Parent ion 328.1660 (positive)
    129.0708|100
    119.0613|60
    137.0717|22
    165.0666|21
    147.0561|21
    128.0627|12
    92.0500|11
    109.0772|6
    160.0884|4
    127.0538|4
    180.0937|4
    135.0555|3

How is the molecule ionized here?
[M+H]+
Mass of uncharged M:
327.1583
What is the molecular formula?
C18H21N3O3
Annotate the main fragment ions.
165.0666 C8H9N2O2+; 147.0561 C8H7N2O+; 137.0717 C7H9N2O+; 129.0708 C10H9+; 128.0627 C10H8+; 119.0613 C7H7N2+; 109.0772 C6H9N2+; 92.0500 C6H6N+
What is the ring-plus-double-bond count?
10
Substructure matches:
amide; alcohol; benzene ring; pyrazole
Molecular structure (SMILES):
O=C(NCC1(O)Cc2ccccc2C1)c1c[nH]nc1C1CCOC1
Which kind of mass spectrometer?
Bruker timsTOF Pro 2
Collision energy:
40 eV
CCS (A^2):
178.1
